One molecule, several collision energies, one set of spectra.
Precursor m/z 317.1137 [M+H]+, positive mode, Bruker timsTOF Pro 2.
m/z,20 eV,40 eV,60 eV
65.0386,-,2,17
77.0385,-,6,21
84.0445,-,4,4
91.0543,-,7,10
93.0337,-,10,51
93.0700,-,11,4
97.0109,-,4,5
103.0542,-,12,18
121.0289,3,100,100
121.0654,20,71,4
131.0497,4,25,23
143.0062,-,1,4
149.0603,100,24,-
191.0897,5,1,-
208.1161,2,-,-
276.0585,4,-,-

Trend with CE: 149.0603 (C9H9O2+) dominant early, 121.0289 (C7H5O2+) dominant late.
Which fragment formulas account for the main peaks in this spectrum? 149.0603 C9H9O2+, 131.0497 C9H7O+, 121.0654 C8H9O+, 121.0289 C7H5O2+, 103.0542 C8H7+, 93.0700 C7H9+, 93.0337 C6H5O+, 77.0385 C6H5+. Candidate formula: C16H16N2O5. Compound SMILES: c1(C(=O)OC)c[nH]c(=O)c(NC(=O)c2ccccc2OCC)c1.
